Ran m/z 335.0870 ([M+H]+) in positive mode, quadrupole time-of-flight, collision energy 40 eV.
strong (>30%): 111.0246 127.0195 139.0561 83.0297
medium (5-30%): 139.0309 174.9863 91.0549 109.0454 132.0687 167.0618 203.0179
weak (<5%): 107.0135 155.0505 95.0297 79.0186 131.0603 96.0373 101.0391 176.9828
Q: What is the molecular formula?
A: C16H15FN2O3S
Q: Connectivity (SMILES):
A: CCOc1cc(S(=O)(=O)n2c(C)nc3ccccc32)ccc1F
Q: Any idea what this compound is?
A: 1-(3-ethoxy-4-fluorobenzenesulfonyl)-2-methyl-1H-1,3-benzodiazole
